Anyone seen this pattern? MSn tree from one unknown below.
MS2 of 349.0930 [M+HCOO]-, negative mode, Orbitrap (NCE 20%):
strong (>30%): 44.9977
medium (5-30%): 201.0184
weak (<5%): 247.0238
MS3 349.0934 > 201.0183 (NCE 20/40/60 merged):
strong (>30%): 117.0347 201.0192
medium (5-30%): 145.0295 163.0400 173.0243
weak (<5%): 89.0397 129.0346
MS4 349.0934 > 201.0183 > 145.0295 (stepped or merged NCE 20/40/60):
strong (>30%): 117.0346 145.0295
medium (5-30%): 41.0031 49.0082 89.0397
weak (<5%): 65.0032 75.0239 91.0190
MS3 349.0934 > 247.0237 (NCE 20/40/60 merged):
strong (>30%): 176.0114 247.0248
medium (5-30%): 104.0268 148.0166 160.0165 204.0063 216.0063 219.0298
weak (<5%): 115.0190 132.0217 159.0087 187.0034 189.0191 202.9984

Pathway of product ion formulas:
C17H17O8- -(C6H12O4)-> C11H5O4- -(C2O2)-> C9H5O2-
- Formula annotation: C16H16O6
- Chemical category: Phenylpropanoids and polyketides / Coumarins and derivatives
- Tentative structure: CC(C)(O)C(O)COc1c2ccoc2cc2oc(=O)ccc12
- Any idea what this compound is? Oxypeucedanin
- Which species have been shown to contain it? Prangos pabularia, Prangos latiloba, Prangos bucharica, Angelica dahurica and others
